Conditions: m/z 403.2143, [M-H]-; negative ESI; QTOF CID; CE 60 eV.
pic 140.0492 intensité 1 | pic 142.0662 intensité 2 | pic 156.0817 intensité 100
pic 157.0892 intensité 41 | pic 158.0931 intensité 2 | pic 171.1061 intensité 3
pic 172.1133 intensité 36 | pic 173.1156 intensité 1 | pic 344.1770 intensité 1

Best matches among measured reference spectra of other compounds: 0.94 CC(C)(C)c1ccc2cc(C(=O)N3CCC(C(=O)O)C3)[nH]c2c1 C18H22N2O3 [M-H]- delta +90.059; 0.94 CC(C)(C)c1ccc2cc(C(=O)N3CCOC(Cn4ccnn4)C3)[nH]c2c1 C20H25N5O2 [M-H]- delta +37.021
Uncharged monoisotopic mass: 404.2212
Provide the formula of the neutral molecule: C24H28N4O2
Annotate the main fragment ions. 172.1133 C12H14N-; 157.0892 C11H11N-; 156.0817 C11H10N-
Structural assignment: CC(NC(=O)c1cc2cc(C(C)(C)C)ccc2[nH]1)c1cccc(N2CCNC2=O)c1
